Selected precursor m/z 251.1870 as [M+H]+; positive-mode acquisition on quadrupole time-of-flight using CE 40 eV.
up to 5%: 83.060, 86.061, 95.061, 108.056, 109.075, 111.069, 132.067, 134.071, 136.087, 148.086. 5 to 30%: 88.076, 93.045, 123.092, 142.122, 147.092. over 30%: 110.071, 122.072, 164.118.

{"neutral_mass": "250.1794", "formula": "C13H22N4O", "groups": "tertiary amine, morpholine, pyrimidine", "smiles": "Cc1cnc(NCC(C)(C)N2CCOCC2)nc1"}
